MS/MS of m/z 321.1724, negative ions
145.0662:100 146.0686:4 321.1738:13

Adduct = [M-H]-
Formula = C19H22N4O
Fragments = 145.0662 C10H9O-
Smiles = Oc1ccc(C2=CCN(c3cc(N4CCCC4)ncn3)CC2)cc1
Instrument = Bruker timsTOF Pro 2
Collision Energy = 20 eV
Ccs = 196.2
